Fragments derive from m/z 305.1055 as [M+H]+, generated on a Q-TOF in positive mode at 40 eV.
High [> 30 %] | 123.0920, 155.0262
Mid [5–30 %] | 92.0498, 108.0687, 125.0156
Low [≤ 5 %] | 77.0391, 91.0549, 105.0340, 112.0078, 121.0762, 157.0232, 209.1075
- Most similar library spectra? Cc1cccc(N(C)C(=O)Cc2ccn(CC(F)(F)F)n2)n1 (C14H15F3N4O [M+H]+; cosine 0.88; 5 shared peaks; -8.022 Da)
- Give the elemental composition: C16H17ClN2O2
- Best-matching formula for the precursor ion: C16H18ClN2O2+
- Substructure-indicative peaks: 125.0156 = chlorobenzyl; 91.0549 = benzyl/tropylium
- Best-matching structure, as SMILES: c1(Cl)ccc(CC(=O)N(C)c2cccc(C)n2)cc1OC
